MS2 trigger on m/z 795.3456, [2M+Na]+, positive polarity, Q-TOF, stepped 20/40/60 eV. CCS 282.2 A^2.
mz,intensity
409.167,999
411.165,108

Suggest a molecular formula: C20H26N4O2S. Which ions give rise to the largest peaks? 409.167 C20H26N4NaO2S+.
